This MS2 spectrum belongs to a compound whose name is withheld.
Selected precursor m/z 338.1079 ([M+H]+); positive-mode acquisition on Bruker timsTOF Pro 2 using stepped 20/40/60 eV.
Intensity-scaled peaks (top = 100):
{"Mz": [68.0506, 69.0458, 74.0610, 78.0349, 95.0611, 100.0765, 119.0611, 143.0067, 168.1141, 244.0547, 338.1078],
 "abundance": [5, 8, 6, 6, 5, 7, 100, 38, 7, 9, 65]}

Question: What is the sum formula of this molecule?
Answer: C16H17ClFN3O2
Question: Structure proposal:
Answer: COC1CC(c2ncc[nH]2)N(C(=O)Cc2c(F)cccc2Cl)C1
